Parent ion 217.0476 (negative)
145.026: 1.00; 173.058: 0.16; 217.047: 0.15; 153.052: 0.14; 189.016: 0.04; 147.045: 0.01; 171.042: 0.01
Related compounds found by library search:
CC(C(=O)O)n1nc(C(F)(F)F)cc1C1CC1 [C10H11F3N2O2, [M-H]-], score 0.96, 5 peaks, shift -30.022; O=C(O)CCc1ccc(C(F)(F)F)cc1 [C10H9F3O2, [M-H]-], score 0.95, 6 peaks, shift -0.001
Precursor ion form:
[M-H]-
Which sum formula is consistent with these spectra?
C10H9F3O2
Propose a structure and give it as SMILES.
O=C(O)CCc1cccc(C(F)(F)F)c1
Instrument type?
Orbitrap ID-X
CE:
NCE 30%
